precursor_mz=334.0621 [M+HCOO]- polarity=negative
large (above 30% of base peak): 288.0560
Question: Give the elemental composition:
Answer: C13H17Cl2NO2
Question: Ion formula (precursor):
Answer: C14H18Cl2NO4-
Question: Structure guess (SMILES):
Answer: C(O)C(CC(C)C)NC(=O)c1cc(Cl)cc(Cl)c1
Question: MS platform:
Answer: Orbitrap ID-X
Question: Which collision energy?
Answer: 15% (normalized)
